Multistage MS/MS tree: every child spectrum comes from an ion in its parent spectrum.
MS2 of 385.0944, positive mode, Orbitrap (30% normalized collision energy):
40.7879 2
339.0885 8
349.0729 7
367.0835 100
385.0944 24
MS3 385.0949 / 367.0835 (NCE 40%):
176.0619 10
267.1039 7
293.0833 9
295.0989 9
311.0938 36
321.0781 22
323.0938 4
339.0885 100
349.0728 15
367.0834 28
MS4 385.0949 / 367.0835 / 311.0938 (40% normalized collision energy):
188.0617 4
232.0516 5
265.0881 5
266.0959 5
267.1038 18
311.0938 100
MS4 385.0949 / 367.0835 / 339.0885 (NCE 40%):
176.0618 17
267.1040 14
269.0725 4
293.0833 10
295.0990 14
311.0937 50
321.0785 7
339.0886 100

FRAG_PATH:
C18H14FN4O5+, minus H2O gives C18H12FN4O4+, minus C2O2 gives C16H12FN4O2+
C18H14FN4O5+, minus H2O gives C18H12FN4O4+, minus CO gives C17H12FN4O3+
adduct	[M+H]+
formula	C18H13FN4O5
smiles	O=C(O)c1ccc(Nc2nc(Nc3ccc(O)c(C(=O)O)c3)ncc2F)cc1
